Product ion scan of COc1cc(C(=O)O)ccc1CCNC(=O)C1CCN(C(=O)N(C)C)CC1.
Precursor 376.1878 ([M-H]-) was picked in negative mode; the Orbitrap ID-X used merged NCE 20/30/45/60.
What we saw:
intense [> 30 %] at m/z 106.0415	376.1865 [C19H26N3O5-].
moderate [5–30 %] at m/z 41.9979 [CNO-]	87.0555 [C3H7N2O-]	110.0602 [C6H8NO-]	118.0653 [C8H8N-]	155.1180 [C8H15N2O-]	244.1324 [C15H18NO2-]	300.1702 [C17H22N3O2-]	332.1964 [C18H26N3O3-].
faint [≤ 5 %] at m/z 113.0713 [C5H9N2O-]	121.0648 [C8H9O-]	125.0717 [C6H9N2O-]	150.0312	165.0543	177.0785	192.1018 [C11H14NO2-]	198.1229 [C9H16N3O2-].
